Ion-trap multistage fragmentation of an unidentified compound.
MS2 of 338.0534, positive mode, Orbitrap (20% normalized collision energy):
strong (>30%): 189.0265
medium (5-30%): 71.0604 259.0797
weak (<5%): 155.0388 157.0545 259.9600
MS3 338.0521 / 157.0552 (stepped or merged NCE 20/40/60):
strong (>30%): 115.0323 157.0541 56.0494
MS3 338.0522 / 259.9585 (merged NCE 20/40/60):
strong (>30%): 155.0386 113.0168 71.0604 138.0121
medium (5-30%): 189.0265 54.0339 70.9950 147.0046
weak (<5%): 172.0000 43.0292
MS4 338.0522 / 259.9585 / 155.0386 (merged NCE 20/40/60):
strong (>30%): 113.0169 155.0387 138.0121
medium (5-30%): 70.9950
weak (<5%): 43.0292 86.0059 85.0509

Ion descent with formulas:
C8H16N7O2S3+, minus C3H7N3O2S2 gives C5H9N4S+
{"adduct": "[M+H]+", "formula": "C8H15N7O2S3", "name": "famotidine", "smiles": "NC(N)=Nc1nc(CSCCC(N)=NS(N)(=O)=O)cs1"}
